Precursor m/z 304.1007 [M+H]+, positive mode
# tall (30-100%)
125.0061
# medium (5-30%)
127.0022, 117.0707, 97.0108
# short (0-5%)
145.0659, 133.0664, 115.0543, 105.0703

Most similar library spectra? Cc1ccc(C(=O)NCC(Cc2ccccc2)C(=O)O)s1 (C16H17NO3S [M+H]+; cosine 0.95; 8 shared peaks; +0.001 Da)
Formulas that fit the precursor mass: C14H11F2N5O (+0.8 ppm), C16H17NO3S (+1.7 ppm), C11H12F3N5O2 (-2.9 ppm), C11H17F4NO2S (+6.0 ppm); 45 CHNOPSFCl formulas within 10 ppm
Empirical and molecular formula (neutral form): C16H17NO3S
Write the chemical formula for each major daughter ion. 125.0061 C6H5OS+; 117.0707 C9H9+; 97.0108 C5H5S+
Functional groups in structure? carboxylic acid, amide, benzene ring, thiophene
Which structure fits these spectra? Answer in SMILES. N(CC(Cc1ccccc1)C(=O)O)C(=O)c1sccc1C
Instrument: Bruker timsTOF Pro 2
CE: 40 eV
CCS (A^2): 164.7
